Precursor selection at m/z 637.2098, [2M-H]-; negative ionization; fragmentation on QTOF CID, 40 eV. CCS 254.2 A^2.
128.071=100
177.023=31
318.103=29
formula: C16H18ClN3O2
precursor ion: C32H35Cl2N6O4-
fragments: 177.023 C9H6ClN2-, 128.071 C6H10NO2-
name: 1-{[3-(3-chlorophenyl)-1H-pyrazol-4-yl]methyl}-3-methylpyrrolidine-3-carboxylic acid
smiles: CC1(C(=O)O)CCN(Cc2c[nH]nc2-c2cccc(Cl)c2)C1
